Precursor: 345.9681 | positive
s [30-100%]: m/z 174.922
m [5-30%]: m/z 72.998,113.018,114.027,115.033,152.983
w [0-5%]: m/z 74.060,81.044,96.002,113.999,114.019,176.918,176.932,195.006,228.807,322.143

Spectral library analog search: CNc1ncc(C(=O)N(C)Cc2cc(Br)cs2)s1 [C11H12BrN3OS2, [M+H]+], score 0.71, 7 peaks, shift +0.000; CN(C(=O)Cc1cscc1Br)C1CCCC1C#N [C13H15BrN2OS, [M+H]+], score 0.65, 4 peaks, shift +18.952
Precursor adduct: [M+H]+
exact_mass_neutral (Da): 344.9605
Determine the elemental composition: C11H12BrN3OS2
Identify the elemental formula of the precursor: C11H13BrN3OS2+
What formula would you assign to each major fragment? 174.922 C5H4BrS+; 115.033 C4H7N2S+; 113.999 C4H4NOS+; 113.018 C4H5N2S+; 96.002 C5H4S+
Structure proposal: c1(NC)ncc(C(=O)N(C)Cc2sccc2Br)s1
Instrument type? Bruker timsTOF Pro 2
CE: 60 eV
CCS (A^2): 167.6
